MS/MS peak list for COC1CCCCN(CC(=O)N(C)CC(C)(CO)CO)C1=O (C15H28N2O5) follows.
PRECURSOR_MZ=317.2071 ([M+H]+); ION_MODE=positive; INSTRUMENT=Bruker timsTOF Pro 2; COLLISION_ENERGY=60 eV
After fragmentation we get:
67.0535 : 0.03 (C5H7+)
68.0495 : 0.08 (C4H6N+)
70.0648 : 0.12 (C4H8N+)
71.0723 : 0.07 (C4H9N+)
77.0379 : 0.03 (C6H5+)
79.0549 : 0.09 (C6H7+)
80.0499 : 0.07 (C5H6N+)
81.0571 : 0.12 (C5H7N+)
82.0647 : 0.10 (C5H8N+)
83.0730 : 0.17 (C5H9N+)
85.0651 : 0.07 (C5H9O+)
86.0970 : 0.11 (C5H12N+)
96.0810 : 0.60 (C6H10N+)
98.0966 : 1.00 (C6H12N+)
114.0548 : 0.06 (C5H8NO2+)
114.0940 : 0.03
116.1074 : 0.50 (C6H14NO+)
124.0772 : 0.03 (C7H10NO+)
128.1074 : 0.25 (C7H14NO+)
142.0869 : 0.25 (C7H12NO2+)
